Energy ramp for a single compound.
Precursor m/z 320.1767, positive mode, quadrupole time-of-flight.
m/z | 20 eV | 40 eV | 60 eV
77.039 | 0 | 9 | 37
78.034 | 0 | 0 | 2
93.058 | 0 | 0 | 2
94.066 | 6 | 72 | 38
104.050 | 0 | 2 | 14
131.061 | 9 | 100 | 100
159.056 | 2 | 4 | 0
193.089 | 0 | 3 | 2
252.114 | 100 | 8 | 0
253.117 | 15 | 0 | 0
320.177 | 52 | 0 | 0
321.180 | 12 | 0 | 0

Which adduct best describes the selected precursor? [M+Na]+
Note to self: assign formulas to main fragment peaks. 252.114 C10H19N3NaOS+; 94.066 C6H8N+; 77.039 C6H5+
Molecular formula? C15H27N3OS
Structure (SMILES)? C=CCN1CCC(NC(=O)N2CCSC(C)C2C)CC1
